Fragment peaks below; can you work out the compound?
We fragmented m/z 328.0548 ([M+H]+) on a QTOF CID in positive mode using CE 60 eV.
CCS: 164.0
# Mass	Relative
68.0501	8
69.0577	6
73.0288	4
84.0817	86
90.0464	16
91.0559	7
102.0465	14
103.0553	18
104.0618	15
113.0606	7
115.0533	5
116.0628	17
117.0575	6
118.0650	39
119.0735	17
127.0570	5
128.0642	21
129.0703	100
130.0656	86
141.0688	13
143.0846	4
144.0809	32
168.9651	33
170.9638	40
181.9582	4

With [M+H]+ as the ion type, we get M = 328.0548 - 1.0073 = 327.0475.
Elemental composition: C14H18BrNO3, +1.6 ppm, RDBE 6.
Peak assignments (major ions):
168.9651 C7H6Br+, loss of C7H13NO3
144.0809 C10H10N+, loss of C4H9BrO3
130.0656 C9H8N+, loss of C5H11BrO3
129.0703 C10H9+, loss of C4H10BrNO3
128.0642 C10H8+, loss of C4H11BrNO3
118.0650 C8H8N+, loss of C6H11BrO3
116.0628 C9H8+, loss of C5H11BrNO3
103.0553 C8H7+, loss of C6H12BrNO3
84.0817 C5H10N+, loss of C9H9BrO3
Fragmentation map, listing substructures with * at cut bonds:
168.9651 *C(*)c1ccccc1Br
Verdict: CC(C)(O)C(=O)N1CCOC(c2ccccc2Br)C1 (formula C14H18BrNO3).
